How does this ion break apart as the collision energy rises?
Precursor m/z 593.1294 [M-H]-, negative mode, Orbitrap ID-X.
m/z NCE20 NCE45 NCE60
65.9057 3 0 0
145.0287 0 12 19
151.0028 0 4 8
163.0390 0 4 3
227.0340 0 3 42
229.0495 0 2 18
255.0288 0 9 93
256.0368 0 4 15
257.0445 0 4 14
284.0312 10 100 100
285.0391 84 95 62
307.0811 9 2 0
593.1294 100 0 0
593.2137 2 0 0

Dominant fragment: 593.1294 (C30H25O13-) at low energy, 284.0312 (C15H8O6-) at high energy.
fragments: 285.0391 C15H9O6-, 284.0312 C15H8O6-, 257.0445 C14H9O5-, 256.0368 C14H8O5-, 255.0288 C14H7O5-, 229.0495 C13H9O4-, 227.0340 C13H7O4-, 145.0287 C9H5O2-
formula: C30H26O13
smiles: O=C(C=Cc1ccc(O)cc1)OCC1OC(Oc2c(-c3ccc(O)cc3)oc3cc(O)cc(O)c3c2=O)C(O)C(O)C1O
name: Tiliroside
